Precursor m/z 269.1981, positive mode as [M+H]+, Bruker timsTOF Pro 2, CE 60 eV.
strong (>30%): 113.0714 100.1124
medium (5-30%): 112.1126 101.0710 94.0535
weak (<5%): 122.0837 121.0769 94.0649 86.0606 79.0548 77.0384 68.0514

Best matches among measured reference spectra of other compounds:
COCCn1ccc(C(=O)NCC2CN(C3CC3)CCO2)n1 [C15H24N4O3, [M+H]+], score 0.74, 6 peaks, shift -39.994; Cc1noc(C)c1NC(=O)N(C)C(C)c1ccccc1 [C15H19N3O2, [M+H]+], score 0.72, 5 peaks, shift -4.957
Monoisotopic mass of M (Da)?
268.1899
Possible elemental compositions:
C10H25FN4O3 (-0.9 ppm), C13H24N4O2 (+3.3 ppm), C8H25ClN8 (+6.5 ppm)
Formula:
C13H24N4O2
Which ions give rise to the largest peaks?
113.0714 C5H9N2O+; 112.1126 C7H14N+; 100.1124 C6H14N+
Connectivity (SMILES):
CC(C)CC(C)(NCc1nnc(C(C)C)o1)C(N)=O
